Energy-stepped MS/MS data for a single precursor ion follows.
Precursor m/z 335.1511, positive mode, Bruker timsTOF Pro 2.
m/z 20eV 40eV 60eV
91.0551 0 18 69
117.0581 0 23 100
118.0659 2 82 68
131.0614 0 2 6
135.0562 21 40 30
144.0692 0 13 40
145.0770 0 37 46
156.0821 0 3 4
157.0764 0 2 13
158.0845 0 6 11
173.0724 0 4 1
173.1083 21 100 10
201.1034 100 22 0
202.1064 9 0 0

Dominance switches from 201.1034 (C12H13N2O+) to 117.0581 (C8H7N+) across the collision energy range.
1. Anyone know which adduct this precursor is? [M+H]+
2. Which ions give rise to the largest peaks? 201.1034 C12H13N2O+; 173.1083 C11H13N2+; 158.0845 C10H10N2+; 157.0764 C10H9N2+; 145.0770 C9H9N2+; 144.0692 C9H8N2+; 135.0562 C7H7N2O+; 118.0659 C8H8N+
3. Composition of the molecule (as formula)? C19H18N4O2
4. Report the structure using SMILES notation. O=C1CC(Nc2nc3ccccc3o2)C(c2cccnc2)N1C1CC1
5. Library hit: (4R,5S)-4-[(1,3-benzoxazol-2-yl)amino]-1-cyclopropyl-5-(pyridin-3-yl)pyrrolidin-2-one
